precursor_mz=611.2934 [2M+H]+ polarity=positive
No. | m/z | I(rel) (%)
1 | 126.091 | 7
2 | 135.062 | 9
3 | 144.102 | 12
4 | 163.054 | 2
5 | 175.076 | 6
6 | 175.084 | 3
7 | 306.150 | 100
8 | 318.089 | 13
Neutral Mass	305.1427
Formula	C17H20FNO3
Fragments	306.150 C17H21FNO3+, 144.102 C7H14NO2+, 126.091 C7H12NO+
Smiles	CC1CN(C(=O)CC=Cc2ccc(F)cc2)CCC1C(=O)O
Instrument	Bruker timsTOF Pro 2
Collision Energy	20/40/60 eV combined
Ccs	247.2
